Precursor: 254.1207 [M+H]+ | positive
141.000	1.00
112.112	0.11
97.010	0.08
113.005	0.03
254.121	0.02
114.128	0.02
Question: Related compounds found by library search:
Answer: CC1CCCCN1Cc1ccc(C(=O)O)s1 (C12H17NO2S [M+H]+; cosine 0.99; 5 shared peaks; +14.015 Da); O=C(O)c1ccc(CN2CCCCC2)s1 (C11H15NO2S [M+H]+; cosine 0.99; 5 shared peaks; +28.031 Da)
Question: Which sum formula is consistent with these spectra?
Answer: C13H19NO2S
Question: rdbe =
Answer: 5
Question: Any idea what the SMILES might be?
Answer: OC(=O)c1ccc(CN2C(C)CCCC2C)s1
Question: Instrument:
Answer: Orbitrap ID-X
Question: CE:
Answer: NCE 30
